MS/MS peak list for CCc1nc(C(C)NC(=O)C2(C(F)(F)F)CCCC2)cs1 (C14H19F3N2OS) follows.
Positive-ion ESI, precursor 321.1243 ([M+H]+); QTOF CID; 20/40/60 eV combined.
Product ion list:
85.0106 14
125.0297 11
140.0532 100
142.0498 5
321.1246 22
CCS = 167.0
